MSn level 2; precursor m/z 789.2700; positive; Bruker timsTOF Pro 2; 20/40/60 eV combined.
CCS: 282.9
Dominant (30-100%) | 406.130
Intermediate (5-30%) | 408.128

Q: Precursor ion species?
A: [2M+Na]+
Q: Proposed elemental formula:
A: C21H22ClN3O2
